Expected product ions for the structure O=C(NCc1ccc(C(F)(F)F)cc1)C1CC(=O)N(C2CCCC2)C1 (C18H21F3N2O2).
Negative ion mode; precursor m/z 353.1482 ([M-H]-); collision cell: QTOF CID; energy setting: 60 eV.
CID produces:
│ ProductMz │ I(rel) │ Ion │
│ 82.030 │ 2 │ C4H4NO- │
│ 96.009 │ 31 │ C4H2NO2- │
│ 109.017 │ 4 │ C5H3NO2- │
│ 133.032 │ 4 │ C8H4FN- │
│ 133.037 │ 2 │  │
│ 134.041 │ 2 │ C8H5FN- │
│ 138.093 │ 7 │  │
│ 145.027 │ 100 │ C7H4F3- │
│ 152.032 │ 4 │ C8H4F2N- │
│ 154.047 │ 9 │ C8H6F2N- │
│ 159.042 │ 3 │ C8H6F3- │
│ 180.025 │ 6 │  │
│ 256.062 │ 2 │  │
